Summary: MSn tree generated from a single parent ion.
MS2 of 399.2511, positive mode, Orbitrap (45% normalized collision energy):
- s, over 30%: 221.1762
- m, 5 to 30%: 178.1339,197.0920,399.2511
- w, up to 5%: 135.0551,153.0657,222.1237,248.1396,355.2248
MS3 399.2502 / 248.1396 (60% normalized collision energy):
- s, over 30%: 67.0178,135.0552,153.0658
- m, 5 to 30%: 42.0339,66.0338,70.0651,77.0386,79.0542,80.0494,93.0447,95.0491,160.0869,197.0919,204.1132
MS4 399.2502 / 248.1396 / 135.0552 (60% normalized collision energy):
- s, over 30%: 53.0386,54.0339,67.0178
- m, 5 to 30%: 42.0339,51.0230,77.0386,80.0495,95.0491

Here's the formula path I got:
C21H31N6O2+, minus C8H13N3 gives C13H18N3O2+, minus C6H11NO gives C7H7N2O+
adduct: [M+H]+
formula: C21H30N6O2
smiles: CC(C)c1nc(C)cc(N2CCN(C(=O)c3n[nH]c4c3CC(C)OC4C)CC2)n1
